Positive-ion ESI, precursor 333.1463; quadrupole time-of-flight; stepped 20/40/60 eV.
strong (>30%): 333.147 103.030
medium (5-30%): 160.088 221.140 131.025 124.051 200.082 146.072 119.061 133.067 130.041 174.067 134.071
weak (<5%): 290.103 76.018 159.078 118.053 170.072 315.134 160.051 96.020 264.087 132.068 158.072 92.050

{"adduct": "[M+H]+", "formula": "C18H16N6O", "smiles": "N#Cc1ccc(C(=O)N2CCN(c3nc4ccccc4[nH]3)CC2)nc1"}
